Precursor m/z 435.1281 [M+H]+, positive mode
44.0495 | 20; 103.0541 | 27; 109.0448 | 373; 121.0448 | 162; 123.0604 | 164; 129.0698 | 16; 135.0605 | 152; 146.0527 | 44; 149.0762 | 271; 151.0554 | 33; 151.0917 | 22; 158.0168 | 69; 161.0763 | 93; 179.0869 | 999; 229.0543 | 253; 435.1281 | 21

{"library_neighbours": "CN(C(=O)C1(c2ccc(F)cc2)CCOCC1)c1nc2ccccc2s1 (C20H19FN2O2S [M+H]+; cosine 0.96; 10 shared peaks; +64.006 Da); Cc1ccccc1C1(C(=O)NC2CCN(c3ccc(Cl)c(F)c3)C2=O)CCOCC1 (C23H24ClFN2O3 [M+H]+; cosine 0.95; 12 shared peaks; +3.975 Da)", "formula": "C22H21ClF2N2O3", "precursor_ion": "C22H22ClF2N2O3+", "diagnostic_ions": "109.0448 = fluorobenzyl", "groups": "amide, lactam, benzene ring, aryl fluoride, aryl chloride", "smiles": "O=C1C(NC(=O)C2(c3ccc(F)cc3)CCOCC2)CCN1c1ccc(Cl)c(F)c1", "instrument": "Orbitrap ID-X", "collision_energy": "NCE 20/30/60 merged"}
